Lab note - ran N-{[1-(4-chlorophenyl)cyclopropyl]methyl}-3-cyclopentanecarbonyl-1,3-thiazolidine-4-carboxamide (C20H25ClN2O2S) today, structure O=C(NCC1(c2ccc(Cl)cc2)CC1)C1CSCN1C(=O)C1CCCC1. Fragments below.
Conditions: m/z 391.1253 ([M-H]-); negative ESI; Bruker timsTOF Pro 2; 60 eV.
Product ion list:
102.0020 | 8% <C3H4NOS->
111.0810 | 41% <C7H11O->
129.0370 | 5% <C6H9OS->
138.0930 | 100%
149.0125 | 5%
150.0085 | 5%
151.0318 | 4%
156.0479 | 4% <C7H10NOS->
156.0552 | 3% <C11H8O->
178.0416 | 4% <C10H9ClN->
180.0563 | 2% <C10H11ClN->
206.0387 | 11%
208.0564 | 5%
224.0273 | 4%
224.0346 | 2%
249.0793 | 26%
249.0840 | 4%
249.0894 | 5%
266.0410 | 17%
276.1199 | 5%
CCS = 194.3
